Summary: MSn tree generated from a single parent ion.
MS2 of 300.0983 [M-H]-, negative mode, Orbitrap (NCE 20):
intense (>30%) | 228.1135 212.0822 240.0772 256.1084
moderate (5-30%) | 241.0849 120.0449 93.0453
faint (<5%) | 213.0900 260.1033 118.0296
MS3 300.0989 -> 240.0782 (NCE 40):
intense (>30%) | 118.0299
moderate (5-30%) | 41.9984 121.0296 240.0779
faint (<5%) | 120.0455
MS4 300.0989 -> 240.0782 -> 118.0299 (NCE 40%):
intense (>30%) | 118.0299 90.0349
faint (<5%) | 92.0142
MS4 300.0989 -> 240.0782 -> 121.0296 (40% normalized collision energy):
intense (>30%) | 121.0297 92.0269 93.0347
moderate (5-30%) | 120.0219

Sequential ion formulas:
C15H14N3O4- -(C2H4O2)-> C13H10N3O2- -(C6H6N2O)-> C7H4NO-
C15H14N3O4- -(C2H4O2)-> C13H10N3O2- -(C6H5N3)-> C7H5O2-
Which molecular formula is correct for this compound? C15H15N3O4. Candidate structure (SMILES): COc1ccc(C(NC(=O)c2cc(C)ncn2)C(=O)O)cc1.
